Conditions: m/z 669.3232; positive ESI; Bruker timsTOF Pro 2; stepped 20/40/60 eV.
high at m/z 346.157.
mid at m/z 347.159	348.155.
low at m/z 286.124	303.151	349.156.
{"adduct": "[2M+Na]+", "formula": "C16H25N3O2S", "precursor_ion": "C32H50N6NaO4S2+", "rdbe": "6", "groups": "amide, urea, thiophene", "smiles": "CC(C)CCN(C(=O)CC(NC(N)=O)c1cccs1)C1CC1"}
